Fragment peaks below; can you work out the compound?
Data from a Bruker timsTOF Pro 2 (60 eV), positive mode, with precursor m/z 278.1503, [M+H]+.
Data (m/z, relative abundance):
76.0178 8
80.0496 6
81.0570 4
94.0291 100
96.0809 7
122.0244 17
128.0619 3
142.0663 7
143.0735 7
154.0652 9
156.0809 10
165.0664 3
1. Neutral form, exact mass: 277.1426
2. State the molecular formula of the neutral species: C14H19N3O3
3. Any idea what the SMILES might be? CN1CCC2OCCN(C(=O)c3cncc(O)c3)C2C1
4. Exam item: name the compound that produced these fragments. 5-{6-methyl-octahydro-2H-pyrido[4,3-b][1,4]oxazine-4-carbonyl}pyridin-3-ol
